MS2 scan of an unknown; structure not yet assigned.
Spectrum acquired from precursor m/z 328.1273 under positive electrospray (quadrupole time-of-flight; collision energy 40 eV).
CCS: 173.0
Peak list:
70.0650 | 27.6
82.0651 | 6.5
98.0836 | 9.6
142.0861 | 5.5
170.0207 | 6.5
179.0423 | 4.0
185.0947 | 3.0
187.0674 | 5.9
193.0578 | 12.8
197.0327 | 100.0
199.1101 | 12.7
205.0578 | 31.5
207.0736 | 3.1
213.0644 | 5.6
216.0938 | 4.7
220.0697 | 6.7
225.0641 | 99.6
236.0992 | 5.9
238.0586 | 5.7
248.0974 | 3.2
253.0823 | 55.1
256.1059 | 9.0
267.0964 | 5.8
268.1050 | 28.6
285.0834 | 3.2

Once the [M+H]+ adduct is accounted for, M = 328.1273 - 1.0073 = 327.1200 Da.
Formula: C15H16F3N3O2, +1.7 ppm, RDBE 8 (one of 52 candidates at 10 ppm).
Fragment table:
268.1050 C13H13F3N3+, loss of C2H4O2
256.1059 C12H13F3N3+, loss of C3H4O2
236.0992 C12H12F2N3+, loss of C3H5FO2
225.0641 C11H8F3N2+, loss of C4H9NO2
197.0327 C9H4F3N2+, loss of C6H13NO2
170.0207 C8H3F3N+, loss of C7H14N2O2
98.0836 C5H10N2+, loss of C10H7F3NO2
82.0651 C5H8N+, loss of C10H9F3N2O2
70.0650 C4H8N+, loss of C11H9F3N2O2
In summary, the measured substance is C1CN(C(=O)COC)CCN1c1ccc(C#N)cc1C(F)(F)F, of composition C15H16F3N3O2.
